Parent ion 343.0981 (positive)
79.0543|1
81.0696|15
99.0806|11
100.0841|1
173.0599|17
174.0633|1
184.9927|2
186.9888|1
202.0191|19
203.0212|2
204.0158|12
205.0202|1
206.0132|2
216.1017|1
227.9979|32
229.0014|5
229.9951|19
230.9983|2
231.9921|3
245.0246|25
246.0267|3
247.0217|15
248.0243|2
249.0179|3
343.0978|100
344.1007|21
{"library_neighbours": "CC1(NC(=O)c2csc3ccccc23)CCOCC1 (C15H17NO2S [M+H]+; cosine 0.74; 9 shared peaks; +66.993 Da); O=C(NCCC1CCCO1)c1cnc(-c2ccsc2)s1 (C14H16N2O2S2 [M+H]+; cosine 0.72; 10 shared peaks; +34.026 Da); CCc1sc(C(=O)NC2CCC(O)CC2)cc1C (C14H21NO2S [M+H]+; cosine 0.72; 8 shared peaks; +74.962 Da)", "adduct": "[M+H]+", "candidate_formulas": "C23H10N4 (+0.8 ppm), C16H20Cl2N2O2 (+1.9 ppm), C7H15F5N6O2S (+3.2 ppm), C13H24Cl2N2O2S (-8.0 ppm); 105 CHNOPSFCl formulas within 10 ppm", "formula": "C16H20Cl2N2O2", "fragments": "245.0246 C10H11Cl2N2O+; 227.9979 C10H8Cl2NO+; 202.0191 C9H10Cl2N+; 99.0806 C6H11O+; 81.0696 C6H9+", "rdbe": "7", "smiles": "O=C(NC1CCCOCC1)N1CCc2c(Cl)cc(Cl)cc2C1", "instrument": "Bruker timsTOF Pro 2", "collision_energy": "20 eV", "ccs": "181.9"}
